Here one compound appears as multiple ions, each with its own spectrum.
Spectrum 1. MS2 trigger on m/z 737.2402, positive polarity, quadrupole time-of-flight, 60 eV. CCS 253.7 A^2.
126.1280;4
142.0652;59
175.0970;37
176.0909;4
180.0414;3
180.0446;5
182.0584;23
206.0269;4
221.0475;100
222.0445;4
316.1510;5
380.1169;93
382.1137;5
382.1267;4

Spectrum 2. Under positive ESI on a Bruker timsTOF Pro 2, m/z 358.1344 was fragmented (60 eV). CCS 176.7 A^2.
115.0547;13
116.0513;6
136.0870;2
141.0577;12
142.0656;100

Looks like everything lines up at 357.1255 from 737.2402 as [2M+Na]+, 357.1271 from 358.1344 as [M+H]+ neutral.
{"formula": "C17H19N5O2S", "fragments": "from the [M+H]+ precursor, 142.0656 C10H8N+, 141.0577 C10H7N+", "smiles": "Cc1nc2n(n1)CCCC2NS(=O)(=O)Cc1cccc2cccnc12", "name": "N-{2-methyl-5H,6H,7H,8H-[1,2,4]triazolo[1,5-a]pyridin-8-yl}-1-(quinolin-8-yl)methanesulfonamide"}
